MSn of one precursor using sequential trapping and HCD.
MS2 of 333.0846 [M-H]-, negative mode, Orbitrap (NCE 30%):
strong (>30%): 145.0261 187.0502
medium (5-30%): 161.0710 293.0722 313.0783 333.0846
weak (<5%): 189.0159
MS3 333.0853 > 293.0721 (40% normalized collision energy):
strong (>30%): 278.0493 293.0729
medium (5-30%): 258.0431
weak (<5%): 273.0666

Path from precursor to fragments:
C17H12F3N2O2- -(F2H2)-> C17H10FN2O2-
Question: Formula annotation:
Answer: C17H13F3N2O2
Question: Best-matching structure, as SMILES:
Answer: CN1C(=O)Cc2cc(NC(=O)c3ccccc3C(F)(F)F)ccc21
